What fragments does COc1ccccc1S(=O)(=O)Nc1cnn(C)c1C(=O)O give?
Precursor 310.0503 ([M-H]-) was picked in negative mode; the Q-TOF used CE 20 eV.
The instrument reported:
310.0512 13%
266.0608 100%
234.0345 70%
219.0109 3%
204.0237 6%
186.0133 3%
171.0119 4%
170.0724 4%
